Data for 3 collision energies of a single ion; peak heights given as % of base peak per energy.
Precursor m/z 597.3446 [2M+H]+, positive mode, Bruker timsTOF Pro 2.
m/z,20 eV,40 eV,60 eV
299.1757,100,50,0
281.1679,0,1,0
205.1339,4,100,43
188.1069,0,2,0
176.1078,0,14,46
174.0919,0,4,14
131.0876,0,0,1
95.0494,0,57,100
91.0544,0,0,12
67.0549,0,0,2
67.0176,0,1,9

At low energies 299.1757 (C18H23N2O2+) dominates the spectrum; 95.0494 (C6H7O+) does so at high energies.
1. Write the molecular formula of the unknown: C18H22N2O2
2. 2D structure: C(C(=O)NCC1CC(=O)N(C)C1c1ccccc1)=C1CCC1
